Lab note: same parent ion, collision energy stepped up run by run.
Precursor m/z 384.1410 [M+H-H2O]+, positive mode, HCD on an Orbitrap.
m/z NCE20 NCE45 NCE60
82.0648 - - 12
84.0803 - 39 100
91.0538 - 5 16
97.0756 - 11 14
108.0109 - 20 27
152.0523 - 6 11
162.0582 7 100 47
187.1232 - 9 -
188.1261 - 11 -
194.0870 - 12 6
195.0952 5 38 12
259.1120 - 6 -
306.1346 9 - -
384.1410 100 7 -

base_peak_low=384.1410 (C17H26N3O3S2+); base_peak_high=84.0803 (C5H10N+)
{"fragments": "195.0952 C10H15N2S+, 194.0870 C10H14N2S+, 162.0582 C6H12NO2S+, 152.0523 C8H10NS+, 108.0109 C2H6NO2S+, 97.0756 C5H9N2+, 84.0803 C5H10N+, 82.0648 C5H8N+", "formula": "C17H27N3O4S2", "smiles": "C1CN(C(=O)C2CCN(S(C)(=O)=O)CC2)CCN1CC(O)c1cccs1"}
